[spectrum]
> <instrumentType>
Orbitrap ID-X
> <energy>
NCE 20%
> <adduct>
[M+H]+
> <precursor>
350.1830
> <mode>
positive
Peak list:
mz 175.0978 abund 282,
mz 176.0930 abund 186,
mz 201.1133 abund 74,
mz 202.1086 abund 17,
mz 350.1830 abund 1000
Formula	C17H19N9
Smiles	Cc1cc2c(N3CCN(c4ncnc5c4ncn5C)CC3)nccn2n1
